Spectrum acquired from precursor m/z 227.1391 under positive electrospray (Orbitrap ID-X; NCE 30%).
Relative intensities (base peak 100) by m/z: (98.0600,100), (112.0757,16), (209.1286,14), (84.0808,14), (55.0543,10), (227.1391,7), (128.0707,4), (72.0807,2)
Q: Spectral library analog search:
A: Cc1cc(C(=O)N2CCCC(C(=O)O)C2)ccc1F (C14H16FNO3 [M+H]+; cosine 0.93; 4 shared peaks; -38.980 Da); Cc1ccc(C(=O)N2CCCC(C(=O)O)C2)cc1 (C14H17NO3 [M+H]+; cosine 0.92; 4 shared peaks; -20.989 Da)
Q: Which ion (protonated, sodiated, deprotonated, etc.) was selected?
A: [M+H]+
Q: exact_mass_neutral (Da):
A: 226.1317
Q: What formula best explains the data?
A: C11H18N2O3
Q: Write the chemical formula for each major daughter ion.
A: 209.1286 C11H17N2O2+; 128.0707 C6H10NO2+; 112.0757 C6H10NO+; 98.0600 C5H8NO+; 84.0808 C5H10N+; 55.0543 C4H7+
Q: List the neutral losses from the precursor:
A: H2O (water) to 209.1286
Q: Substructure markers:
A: 84.0808 = tetrahydropyridinium (piperidine type)
Q: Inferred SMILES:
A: O=C(O)C1CCCN(C(=O)N2CCCC2)C1
Q: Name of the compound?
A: 1-(pyrrolidine-1-carbonyl)piperidine-3-carboxylic acid
